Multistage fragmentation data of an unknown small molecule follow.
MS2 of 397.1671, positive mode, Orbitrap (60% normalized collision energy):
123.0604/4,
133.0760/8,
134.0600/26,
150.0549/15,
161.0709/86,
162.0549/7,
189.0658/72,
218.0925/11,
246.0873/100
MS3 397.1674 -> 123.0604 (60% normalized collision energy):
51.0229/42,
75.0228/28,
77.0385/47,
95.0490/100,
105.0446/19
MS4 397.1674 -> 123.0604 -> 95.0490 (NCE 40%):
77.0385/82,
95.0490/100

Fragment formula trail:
C21H22FN4O3+ -(C13H14N4O3)-> C8H8F+
- How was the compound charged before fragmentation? [M+H]+
- Assigned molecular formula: C21H21FN4O3
- Translate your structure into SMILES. CCc1c(C(=O)N2CCC2c2cccc(F)c2)cnc2c1c(=O)n(C)c(=O)n2C
